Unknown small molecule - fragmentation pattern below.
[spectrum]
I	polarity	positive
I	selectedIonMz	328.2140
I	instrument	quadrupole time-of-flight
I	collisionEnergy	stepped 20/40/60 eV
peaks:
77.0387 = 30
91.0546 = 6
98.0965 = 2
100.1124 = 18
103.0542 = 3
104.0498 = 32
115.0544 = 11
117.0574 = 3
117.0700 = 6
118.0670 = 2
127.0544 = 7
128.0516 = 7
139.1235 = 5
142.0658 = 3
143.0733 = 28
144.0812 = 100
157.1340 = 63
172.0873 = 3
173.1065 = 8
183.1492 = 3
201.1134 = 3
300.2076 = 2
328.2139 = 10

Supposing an [M+H]+ ion, M works out to 328.2140 - 1.0073 = 327.2067 Da.
Mass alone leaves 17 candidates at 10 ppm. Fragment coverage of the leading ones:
C15H26FN5O2 -1.0 ppm, 58%
C18H25N5O +2.5 ppm, 95%
C16H30N3O2P -2.6 ppm, 58%
In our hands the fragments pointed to C18H25N5O: +2.5 ppm, RDBE 9.
The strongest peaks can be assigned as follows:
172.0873 C10H10N3+, loss of C8H16N2O
157.1340 C8H17N2O+, loss of C10H9N3
139.1235 C8H15N2+, loss of C10H11N3O
100.1124 C6H14N+, loss of C12H12N4O
77.0387 C6H5+, loss of C12H21N5O; phenyl
Parts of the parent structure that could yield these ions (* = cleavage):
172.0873 *C(C)c1cn(-c2ccccc2)nn1
157.1340 *NCC(=O)N1CCCCCC1
100.1124 *N1CCCCCC1
77.0387 *c1ccccc1
Hence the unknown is CC(NCC(=O)N1CCCCCC1)c1cn(-c2ccccc2)nn1, corresponding to C18H25N5O.
